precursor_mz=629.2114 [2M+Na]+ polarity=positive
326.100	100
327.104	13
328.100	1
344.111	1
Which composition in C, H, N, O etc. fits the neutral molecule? C14H19F2NO2S
Which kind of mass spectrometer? Bruker timsTOF Pro 2
Energy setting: 40 eV
CCS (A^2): 241.9
